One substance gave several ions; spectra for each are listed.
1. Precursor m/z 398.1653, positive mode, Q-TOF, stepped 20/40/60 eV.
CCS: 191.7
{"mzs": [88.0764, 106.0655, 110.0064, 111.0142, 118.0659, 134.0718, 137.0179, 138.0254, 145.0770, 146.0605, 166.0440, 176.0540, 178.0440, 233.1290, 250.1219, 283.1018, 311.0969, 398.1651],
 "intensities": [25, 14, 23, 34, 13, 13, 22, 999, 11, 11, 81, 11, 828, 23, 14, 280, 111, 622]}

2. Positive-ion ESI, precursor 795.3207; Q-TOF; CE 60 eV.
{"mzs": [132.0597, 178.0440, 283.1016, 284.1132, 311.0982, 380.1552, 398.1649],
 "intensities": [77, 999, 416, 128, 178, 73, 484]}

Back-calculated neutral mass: 397.1580 from 398.1653 as [M+H]+; 397.1567 from 795.3207 as [2M+H]+.
{"formula": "C20H23N5O2S", "fragments": "from the [2M+H]+ precursor, 380.1552 C20H22N5OS+, 283.1016 C15H15N4S+, 178.0440 C8H8N3S+", "smiles": "Cn1cc(-c2csc(CNc3ccc(CC(=O)N4CCOCC4)cc3)n2)cn1"}
